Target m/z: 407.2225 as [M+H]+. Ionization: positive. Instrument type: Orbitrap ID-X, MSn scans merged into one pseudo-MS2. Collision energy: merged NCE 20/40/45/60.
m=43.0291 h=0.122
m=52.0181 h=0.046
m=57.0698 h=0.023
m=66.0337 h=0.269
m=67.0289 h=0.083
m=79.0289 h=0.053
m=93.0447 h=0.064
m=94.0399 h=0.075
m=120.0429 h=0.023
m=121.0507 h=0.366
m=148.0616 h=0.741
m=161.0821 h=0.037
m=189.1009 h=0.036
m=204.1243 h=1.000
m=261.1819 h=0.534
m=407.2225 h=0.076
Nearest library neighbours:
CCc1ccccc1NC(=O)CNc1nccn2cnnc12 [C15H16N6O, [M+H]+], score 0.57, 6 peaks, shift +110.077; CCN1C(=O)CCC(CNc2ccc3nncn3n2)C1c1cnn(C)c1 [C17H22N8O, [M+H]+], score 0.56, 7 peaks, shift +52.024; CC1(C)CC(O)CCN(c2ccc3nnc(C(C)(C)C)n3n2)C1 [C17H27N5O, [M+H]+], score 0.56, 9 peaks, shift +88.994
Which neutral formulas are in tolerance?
C19H30N6O2S (+0.3 ppm), C18H32ClFN4O3 (+1.3 ppm), C14H25F3N10O (-3.1 ppm); 38 CHNOPSFCl formulas within 5 ppm
What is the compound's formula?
C19H30N6O2S
Precursor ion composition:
C19H31N6O2S+
Exercise: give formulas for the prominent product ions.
261.1819 C13H21N6+, 204.1243 C10H14N5+, 148.0616 C6H6N5+
Signature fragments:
57.0698 = butyl cation
Degree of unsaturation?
8
Functional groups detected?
sulfonamide
Inferred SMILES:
CN(C1CN(c2ccc3nnc(C(C)(C)C)n3n2)C1)S(=O)(=O)C1CCCCC1
